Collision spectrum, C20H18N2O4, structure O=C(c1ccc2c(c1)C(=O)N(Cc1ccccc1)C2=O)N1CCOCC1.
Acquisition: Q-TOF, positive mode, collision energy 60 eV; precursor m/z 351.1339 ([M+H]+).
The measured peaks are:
[[74.0162, 11] = C6H2+, [75.0242, 34] = C6H3+, [91.0554, 100] = C7H7+, [103.0188, 85] = C7H3O+, [104.0514, 10] = C7H6N+, [130.0293, 23] = C8H4NO+, [152.0627, 16], [153.0702, 22], [158.0247, 28] = C9H4NO2+, [165.0703, 39], [180.0813, 51] = C13H10N+, [208.0764, 91] = C14H10NO+]
CCS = 191.3
